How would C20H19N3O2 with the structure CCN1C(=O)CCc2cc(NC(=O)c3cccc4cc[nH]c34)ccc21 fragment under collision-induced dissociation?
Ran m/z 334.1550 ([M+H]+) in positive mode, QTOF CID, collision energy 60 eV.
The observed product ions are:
Intense: 116.0502 [C8H6N+], 144.0452 [C9H6NO+], 162.0797 [C9H10N2O+]. Moderate: 134.0843 [C8H10N2+], 89.0388 [C7H5+], 133.0767 [C8H9N2+], 121.0768, 118.0657 [C8H8N+], 107.0731 [C7H9N+], 145.0764 [C9H9N2+]. Faint: 191.1182 [C11H15N2O+], 161.0717 [C9H9N2O+], 120.0686, 147.0558, 128.0501 [C9H6N+].
Ion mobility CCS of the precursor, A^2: 189.8
